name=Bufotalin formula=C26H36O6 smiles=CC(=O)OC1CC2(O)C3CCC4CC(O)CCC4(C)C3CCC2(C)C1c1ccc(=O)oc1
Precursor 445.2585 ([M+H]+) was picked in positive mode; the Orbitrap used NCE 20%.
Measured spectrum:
large (30-100%): m/z 323.0524	349.2182 [C24H29O2+]	367.0421	367.2268 [C24H31O3+]	445.2604 [C26H37O6+]
medium (5-30%): m/z 119.0855 [C9H11+]
